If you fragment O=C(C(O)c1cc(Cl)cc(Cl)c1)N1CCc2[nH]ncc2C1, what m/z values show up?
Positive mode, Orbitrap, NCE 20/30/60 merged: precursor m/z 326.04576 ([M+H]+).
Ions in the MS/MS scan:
faint: [150.06618 [C7H8N3O+]]
moderate: [68.04916 [C4H6N+] 109.07580 [C6H9N2+] 124.08679 [C6H10N3+] 152.08163 [C7H10N3O+] 158.97626 [C7H5Cl2+]]
intense: [80.04918 [C5H6N+] 95.06013 [C5H7N2+] 107.06020 [C6H7N2+] 122.07108 [C6H8N3+] 280.04023 [C13H12Cl2N3+] 326.04549 [C14H14Cl2N3O2+]]
